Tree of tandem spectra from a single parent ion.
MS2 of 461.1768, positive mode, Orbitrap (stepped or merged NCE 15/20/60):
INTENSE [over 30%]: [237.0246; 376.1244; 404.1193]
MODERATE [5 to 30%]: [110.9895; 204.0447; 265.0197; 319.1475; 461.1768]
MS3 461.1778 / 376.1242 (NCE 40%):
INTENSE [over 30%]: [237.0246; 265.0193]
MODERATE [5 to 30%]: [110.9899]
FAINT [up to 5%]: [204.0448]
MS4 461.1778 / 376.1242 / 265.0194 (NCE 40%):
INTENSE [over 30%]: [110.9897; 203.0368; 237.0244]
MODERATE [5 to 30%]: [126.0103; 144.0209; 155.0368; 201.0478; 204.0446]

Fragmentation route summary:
C23H30ClN4O2S+, minus C4H7NO gives C19H23ClN3OS+, minus C7H13N gives C12H10ClN2OS+
Q: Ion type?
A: [M+H]+
Q: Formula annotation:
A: C23H29ClN4O2S
Q: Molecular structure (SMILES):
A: Cc1ncc(Cl)cc1NCc1ccc(C(=O)NC(CC2CCCC2)C(=O)NC2CC2)s1
